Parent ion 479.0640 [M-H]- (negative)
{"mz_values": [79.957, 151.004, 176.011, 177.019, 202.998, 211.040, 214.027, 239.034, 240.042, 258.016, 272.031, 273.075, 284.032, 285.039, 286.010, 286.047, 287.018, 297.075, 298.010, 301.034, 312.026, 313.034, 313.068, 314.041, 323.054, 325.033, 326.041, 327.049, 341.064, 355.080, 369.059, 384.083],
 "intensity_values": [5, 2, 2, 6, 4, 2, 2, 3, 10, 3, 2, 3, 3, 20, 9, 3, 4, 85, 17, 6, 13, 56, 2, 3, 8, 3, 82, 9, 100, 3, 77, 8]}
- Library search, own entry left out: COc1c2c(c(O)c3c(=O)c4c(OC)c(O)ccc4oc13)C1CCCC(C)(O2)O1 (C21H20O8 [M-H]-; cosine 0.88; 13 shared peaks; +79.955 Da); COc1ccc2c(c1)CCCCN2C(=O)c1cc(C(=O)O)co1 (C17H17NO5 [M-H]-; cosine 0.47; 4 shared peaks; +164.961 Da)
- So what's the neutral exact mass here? 480.0726
- Determine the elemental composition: C21H20O11S
- Unsaturation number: 12
- Suggested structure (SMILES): COc1c2c(c(O)c3c(=O)c4c(OC)c(OS(=O)(=O)O)ccc4oc13)C1CCCC(C)(O2)O1
- MS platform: Orbitrap ID-X
- Collision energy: NCE 60%
